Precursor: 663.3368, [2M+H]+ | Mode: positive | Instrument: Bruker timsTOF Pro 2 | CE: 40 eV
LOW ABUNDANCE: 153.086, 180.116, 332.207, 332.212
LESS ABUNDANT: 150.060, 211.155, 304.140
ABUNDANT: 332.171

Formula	C16H21N5O3
Fragments	332.171 C16H22N5O3+; 304.140 C14H18N5O3+
Smiles	CCOc1ncccc1C(=O)N(C)CC1OCCC1c1ncn[nH]1
